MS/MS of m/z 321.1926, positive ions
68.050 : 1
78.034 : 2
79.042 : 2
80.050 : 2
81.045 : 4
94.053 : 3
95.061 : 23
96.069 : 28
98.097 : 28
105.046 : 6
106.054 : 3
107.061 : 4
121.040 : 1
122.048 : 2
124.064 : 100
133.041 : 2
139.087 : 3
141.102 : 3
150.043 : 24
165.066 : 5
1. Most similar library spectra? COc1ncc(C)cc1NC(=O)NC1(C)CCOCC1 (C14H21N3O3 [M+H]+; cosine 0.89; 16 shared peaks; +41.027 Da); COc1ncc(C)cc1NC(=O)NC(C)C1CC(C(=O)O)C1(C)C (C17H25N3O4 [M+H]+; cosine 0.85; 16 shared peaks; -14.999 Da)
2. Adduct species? [M+H]+
3. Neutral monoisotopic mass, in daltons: 320.1848
4. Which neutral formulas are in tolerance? C16H24N4O3 (+1.5 ppm), C14H21FN8 (-6.2 ppm), C11H22F2N8O (-9.8 ppm), C12H20N10O (+9.9 ppm); 20 CHNOPSFCl formulas within 10 ppm
5. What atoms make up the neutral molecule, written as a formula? C16H24N4O3
6. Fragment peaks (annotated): 165.066 C8H9N2O2+, 150.043 C7H6N2O2+, 124.064 C6H8N2O+, 105.046 C6H5N2+, 98.097 C6H12N+, 96.069 C5H8N2+, 95.061 C5H7N2+, 81.045 C4H5N2+
7. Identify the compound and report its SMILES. COc1ncc(C)cc1NC(=O)NCC1CCN(C(C)=O)CC1
8. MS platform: Bruker timsTOF Pro 2
9. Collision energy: 60 eV
10. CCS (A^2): 175.9
